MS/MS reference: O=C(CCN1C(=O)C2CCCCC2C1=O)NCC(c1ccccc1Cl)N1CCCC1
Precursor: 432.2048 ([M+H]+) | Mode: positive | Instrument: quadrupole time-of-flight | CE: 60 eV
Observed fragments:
81.070 (15, C6H9+), 95.049 (17, C6H7O+), 110.097 (12, C7H12N+), 154.042 (18, C8H9ClN+), 154.087 (47, C8H12NO2+), 166.087 (100, C9H12NO2+), 180.102 (16, C10H14NO2+), 208.097 (16, C11H14NO3+)
